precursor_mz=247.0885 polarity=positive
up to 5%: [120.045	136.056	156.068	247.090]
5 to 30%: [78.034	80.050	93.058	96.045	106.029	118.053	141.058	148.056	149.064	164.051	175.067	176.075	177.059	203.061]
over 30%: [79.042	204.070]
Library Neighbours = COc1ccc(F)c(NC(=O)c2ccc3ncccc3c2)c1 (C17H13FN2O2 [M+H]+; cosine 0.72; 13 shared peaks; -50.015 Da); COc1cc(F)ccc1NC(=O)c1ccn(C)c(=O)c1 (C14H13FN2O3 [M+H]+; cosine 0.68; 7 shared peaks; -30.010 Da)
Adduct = [M+H]+
Formula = C13H11FN2O2
Precursor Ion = C13H12FN2O2+
Rdbe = 9
Smiles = c1(F)ccc(NC(=O)c2ccncc2)cc1OC
Instrument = Bruker timsTOF Pro 2
Collision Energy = 40 eV
Ccs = 160.5
